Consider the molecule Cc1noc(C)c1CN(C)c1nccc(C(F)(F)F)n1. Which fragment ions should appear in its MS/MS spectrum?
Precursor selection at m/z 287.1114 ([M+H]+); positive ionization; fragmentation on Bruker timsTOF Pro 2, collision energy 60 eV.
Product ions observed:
93.045 | 0.46; 102.016 | 0.60; 129.027 | 0.46; 131.042 | 0.64; 147.017 | 1.00; 169.045 | 0.90; 190.059 | 0.57; 202.059 | 0.56
CCS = 154.8
